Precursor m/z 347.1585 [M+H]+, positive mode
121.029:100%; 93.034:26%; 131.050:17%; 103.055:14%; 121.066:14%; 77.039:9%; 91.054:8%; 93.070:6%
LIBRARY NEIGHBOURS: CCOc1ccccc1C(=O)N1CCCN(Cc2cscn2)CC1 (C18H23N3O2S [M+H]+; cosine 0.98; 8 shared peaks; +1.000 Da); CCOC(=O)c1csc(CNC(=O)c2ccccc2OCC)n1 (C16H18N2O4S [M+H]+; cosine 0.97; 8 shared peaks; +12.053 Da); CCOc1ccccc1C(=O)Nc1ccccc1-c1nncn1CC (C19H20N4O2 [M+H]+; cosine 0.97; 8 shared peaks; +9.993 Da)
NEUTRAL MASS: 346.1504
FORMULA: C16H21F3N2O3
RDBE: 6
GROUPS: amide; alcohol; tertiary amine; benzene ring; piperazine; trifluoromethyl
SMILES: CCOc1ccccc1C(=O)N1CCN(CC(O)C(F)(F)F)CC1
NAME: 3-[4-(2-ethoxybenzoyl)piperazin-1-yl]-1,1,1-trifluoropropan-2-ol
INSTRUMENT: Bruker timsTOF Pro 2
COLLISION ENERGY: 60 eV
CCS: 177.2
